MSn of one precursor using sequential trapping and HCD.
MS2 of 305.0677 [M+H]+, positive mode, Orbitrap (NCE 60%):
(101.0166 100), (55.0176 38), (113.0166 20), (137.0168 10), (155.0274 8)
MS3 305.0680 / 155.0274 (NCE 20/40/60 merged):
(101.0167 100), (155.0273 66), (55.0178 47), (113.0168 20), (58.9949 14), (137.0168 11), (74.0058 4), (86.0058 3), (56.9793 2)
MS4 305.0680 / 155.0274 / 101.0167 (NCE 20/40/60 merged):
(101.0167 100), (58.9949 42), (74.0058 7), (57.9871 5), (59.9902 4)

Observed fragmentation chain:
C11H12F3N4OS+, minus C5H5F3N2 gives C6H7N2OS+, minus C3H2O gives C3H5N2S+
1. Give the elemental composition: C11H11F3N4OS
2. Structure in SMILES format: Cc1cc(C(F)(F)F)nn1CCC(=O)Nc1nccs1
